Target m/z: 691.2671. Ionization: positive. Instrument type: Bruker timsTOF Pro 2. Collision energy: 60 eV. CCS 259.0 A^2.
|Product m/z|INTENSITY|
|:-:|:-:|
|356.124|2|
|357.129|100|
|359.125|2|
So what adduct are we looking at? [2M+Na]+. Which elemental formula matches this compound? C14H26N2O3S2. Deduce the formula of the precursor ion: C28H52N4NaO6S4+. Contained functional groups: amide, sulfonamide, thioether. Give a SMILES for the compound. CC1(C)CC(CC(=O)NCCS(=O)(=O)N2CCSCC2)C1. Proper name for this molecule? 2-(3,3-dimethylcyclobutyl)-N-[2-(thiomorpholine-4-sulfonyl)ethyl]acetamide.
